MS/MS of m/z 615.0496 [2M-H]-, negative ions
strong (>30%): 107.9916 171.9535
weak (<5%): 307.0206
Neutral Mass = 308.0289
Formula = C13H12N2O3S2
Smiles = CCN(c1ccc(O)cc1)S(=O)(=O)c1ccc(C#N)s1
Instrument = Bruker timsTOF Pro 2
Collision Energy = stepped 20/40/60 eV
Ccs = 237.0
